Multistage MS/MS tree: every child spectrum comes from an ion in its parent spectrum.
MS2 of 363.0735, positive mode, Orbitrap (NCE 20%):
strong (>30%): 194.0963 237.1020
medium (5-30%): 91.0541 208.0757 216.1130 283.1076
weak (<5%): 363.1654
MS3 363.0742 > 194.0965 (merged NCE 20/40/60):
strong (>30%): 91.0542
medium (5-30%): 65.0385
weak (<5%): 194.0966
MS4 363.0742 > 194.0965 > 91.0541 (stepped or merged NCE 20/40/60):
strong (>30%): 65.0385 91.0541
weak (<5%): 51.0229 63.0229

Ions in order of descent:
C16H16N2O6P+ -(C2H4NO6P)-> C14H12N+ -(C7H5N)-> C7H7+
adduct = [M+H]+
formula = C16H15N2O6P
smiles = c1ccc(C2(c3ccccc3)NC(=O)N(COP(=O)(O)O)C2=O)cc1
name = Fosphenytoin
